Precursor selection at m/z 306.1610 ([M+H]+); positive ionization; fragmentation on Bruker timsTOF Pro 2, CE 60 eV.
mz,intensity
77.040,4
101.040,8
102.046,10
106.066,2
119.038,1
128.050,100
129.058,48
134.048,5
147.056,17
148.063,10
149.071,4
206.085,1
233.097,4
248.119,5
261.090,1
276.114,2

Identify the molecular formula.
C19H19N3O
Groups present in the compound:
amide, aniline nitrogen, benzene ring, pyridine
Please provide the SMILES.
CCN(C)c1cccc(NC(=O)c2ccc3ccccc3n2)c1
